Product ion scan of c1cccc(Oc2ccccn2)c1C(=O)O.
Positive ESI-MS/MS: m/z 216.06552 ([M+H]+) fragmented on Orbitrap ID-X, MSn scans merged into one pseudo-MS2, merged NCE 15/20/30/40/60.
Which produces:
S (30-100%) at m/z 115.05422,170.06012,198.05497.
M (5-30%) at m/z 78.03384,89.03850,96.04440,142.06515.
W (0-5%) at m/z 116.04947.
